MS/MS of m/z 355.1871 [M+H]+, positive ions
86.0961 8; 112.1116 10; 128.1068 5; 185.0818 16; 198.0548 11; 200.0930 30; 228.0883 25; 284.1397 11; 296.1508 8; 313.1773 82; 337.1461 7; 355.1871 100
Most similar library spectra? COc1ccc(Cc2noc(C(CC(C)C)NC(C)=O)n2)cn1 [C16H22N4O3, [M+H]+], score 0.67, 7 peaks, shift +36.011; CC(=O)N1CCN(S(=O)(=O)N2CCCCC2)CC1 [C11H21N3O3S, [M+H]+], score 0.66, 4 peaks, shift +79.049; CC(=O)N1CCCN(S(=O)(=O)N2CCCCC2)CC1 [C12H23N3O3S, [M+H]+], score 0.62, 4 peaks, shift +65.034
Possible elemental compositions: C18H30N2OS2 (-0.4 ppm), C13H23ClN10 (+0.7 ppm), C18H22N6O2 (-1.7 ppm), C10H24ClFN10O (-2.5 ppm), C15H31O7P (-2.6 ppm); 28 CHNOPSFCl formulas within 5 ppm
Best-fit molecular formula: C18H22N6O2
What's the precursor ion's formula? C18H23N6O2+
Fragmentation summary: 313.1773 C16H21N6O+, 228.0883 C11H10N5O+, 200.0930 C10H10N5+
Neutral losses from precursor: C2H2O (ketene) to 313.1773
Structure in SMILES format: CC(=O)NC(CC(C)C)c1nc(Cc2nncn2-c2ccccc2)no1
MS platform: Orbitrap ID-X
Collision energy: NCE 20%
